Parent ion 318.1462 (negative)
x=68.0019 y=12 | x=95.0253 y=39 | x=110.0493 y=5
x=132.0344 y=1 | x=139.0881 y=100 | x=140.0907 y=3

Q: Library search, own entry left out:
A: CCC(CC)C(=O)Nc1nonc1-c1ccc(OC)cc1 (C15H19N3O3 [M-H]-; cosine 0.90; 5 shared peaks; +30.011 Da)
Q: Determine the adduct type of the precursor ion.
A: [M-H]-
Q: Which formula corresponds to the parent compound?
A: C16H21N3O4
Q: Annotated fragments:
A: 68.0019 C2N2O-
Q: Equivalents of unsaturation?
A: 8
Q: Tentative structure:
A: CCC(CC)C(=O)Nc1nonc1-c1ccc(OC)c(OC)c1
Q: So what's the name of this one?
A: N-[4-(3,4-dimethoxyphenyl)-1,2,5-oxadiazol-3-yl]-2-ethylbutanamide
Q: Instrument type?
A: Bruker timsTOF Pro 2
Q: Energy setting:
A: 60 eV
Q: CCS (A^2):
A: 175.9
